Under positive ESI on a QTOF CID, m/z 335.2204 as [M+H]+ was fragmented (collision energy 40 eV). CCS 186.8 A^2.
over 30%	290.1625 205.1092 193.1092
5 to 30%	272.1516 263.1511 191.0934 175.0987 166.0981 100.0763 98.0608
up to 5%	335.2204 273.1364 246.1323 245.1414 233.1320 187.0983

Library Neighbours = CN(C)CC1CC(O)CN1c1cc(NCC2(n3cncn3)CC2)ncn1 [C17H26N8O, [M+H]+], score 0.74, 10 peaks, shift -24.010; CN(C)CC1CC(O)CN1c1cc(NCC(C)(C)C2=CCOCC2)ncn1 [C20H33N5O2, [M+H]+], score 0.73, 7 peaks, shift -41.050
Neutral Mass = 334.2117
Formula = C16H26N6O2
Precursor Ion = C16H27N6O2+
Groups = amide; alcohol; tertiary amine; pyrrolidine; pyrimidine
Smiles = CN(C)CC1CC(O)CN1c1cc(N2CC(CC(N)=O)C2)ncn1
